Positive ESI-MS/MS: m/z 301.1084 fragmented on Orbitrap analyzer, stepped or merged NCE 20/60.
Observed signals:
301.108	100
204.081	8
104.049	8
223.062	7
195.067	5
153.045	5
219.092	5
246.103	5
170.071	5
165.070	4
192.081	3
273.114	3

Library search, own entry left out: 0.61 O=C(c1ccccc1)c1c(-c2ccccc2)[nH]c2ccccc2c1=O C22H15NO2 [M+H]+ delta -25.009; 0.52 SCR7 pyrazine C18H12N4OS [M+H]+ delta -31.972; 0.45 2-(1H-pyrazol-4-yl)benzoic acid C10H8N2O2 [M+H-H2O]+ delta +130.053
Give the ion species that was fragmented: [M+H]+
Give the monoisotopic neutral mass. 300.1011
Proposed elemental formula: C18H12N4O
Which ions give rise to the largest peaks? 223.062 C12H7N4O+; 195.067 C11H7N4+
Which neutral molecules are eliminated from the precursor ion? C6H6 (benzene) to 223.062
Structural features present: benzene ring; pyrimidine
Enter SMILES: O=c1ncnc2[nH]c(-c3ccccc3)c(-c3ccccc3)nc1-2
Name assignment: 6,7-diphenylpteridin-4-ol
